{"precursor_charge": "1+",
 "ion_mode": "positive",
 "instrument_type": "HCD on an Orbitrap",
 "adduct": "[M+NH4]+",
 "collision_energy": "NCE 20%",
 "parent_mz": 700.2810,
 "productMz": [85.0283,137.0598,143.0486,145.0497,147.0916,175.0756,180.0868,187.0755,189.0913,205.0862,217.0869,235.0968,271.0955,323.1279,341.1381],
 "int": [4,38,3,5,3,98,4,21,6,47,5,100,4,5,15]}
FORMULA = C32H42O16
FRAGMENTS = 341.1381 C20H21O5+; 235.0968 C13H15O4+; 205.0862 C12H13O3+; 189.0913 C12H13O2+; 187.0755 C12H11O2+; 175.0756 C11H11O2+; 145.0497 C6H9O4+; 137.0598 C8H9O2+
NP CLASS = Shikimates and Phenylpropanoids; Lignans; Furofuranoid lignans
SMILES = COc1cc(C2OCC3C(c4ccc(OC5OC(CO)C(O)C(O)C5O)c(OC)c4)OCC23)ccc1OC1OC(CO)C(O)C(O)C1O
NAME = Pinoresinol diglucoside
REPORTED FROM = Eucommia ulmoides, Sedum sarmentosum, Eleutherococcus senticosus
